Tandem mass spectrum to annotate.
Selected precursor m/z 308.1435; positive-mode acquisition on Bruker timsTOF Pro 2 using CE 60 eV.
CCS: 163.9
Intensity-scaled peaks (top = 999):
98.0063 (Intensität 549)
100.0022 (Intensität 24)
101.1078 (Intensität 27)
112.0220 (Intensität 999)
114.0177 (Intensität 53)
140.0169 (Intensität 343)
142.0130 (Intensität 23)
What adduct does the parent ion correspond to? [M+H]+. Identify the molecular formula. C15H21N3O2S. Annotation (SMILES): N1(C(=O)CCc2nccs2)CCCN(C(=O)C2CC2)CC1. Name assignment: 1-(4-cyclopropanecarbonyl-1,4-diazepan-1-yl)-3-(1,3-thiazol-2-yl)propan-1-one.
